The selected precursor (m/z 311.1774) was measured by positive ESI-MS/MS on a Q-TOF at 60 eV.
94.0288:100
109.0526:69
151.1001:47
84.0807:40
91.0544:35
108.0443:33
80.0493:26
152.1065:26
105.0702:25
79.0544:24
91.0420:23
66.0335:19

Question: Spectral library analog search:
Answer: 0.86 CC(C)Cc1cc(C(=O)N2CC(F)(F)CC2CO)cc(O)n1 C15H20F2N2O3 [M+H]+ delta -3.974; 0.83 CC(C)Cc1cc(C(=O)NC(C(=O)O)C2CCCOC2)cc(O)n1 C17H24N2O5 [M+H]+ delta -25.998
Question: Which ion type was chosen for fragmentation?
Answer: [M+H]+
Question: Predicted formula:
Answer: C16H23FN2O3
Question: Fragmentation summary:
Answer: 152.1065 C9H14NO+, 109.0526 C6H7NO+, 108.0443 C6H6NO+, 94.0288 C5H4NO+, 91.0420 C6H5N+, 84.0807 C5H10N+, 80.0493 C5H6N+, 79.0544 C6H7+
Question: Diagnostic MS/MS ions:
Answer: 84.0807 = tetrahydropyridinium (piperidine type)
Question: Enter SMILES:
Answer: CC(C)Cc1cc(C(=O)N2CCCC(F)(CO)C2)cc(O)n1
